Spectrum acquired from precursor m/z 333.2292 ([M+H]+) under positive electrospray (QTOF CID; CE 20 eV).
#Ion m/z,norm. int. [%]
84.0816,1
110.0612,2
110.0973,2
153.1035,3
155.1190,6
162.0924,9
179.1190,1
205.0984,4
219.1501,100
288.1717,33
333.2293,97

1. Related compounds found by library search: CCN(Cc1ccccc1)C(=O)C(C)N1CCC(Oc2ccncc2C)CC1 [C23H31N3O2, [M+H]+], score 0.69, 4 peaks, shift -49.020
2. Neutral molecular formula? C18H28N4O2
3. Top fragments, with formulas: 288.1717 C16H22N3O2+, 219.1501 C13H19N2O+, 162.0924 C10H12NO+
4. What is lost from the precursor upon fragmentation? C2H7N (dimethylamine or ethylamine) to 288.1717
5. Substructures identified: secondary amine, urea, pyridine, piperidine
6. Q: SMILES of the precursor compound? c1cc(C2OCCCC2NC2CCN(C(=O)N(C)C)CC2)ccn1
